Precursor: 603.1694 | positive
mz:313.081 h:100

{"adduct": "[2M+Na]+", "formula": "C14H14N2O5", "precursor_ion": "C28H28N4NaO10+", "rdbe": "9", "instrument": "Bruker timsTOF Pro 2", "collision_energy": "20 eV", "ccs": "237.3"}
